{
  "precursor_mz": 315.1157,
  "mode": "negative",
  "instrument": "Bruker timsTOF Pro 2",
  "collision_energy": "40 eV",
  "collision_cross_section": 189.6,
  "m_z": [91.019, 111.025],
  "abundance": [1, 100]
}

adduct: [M-H]-
formula: C17H17FN2O3
precursor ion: C17H16FN2O3-
smiles: O=C(O)c1ccc(N2CCC(Oc3cccc(F)c3)CC2)nc1
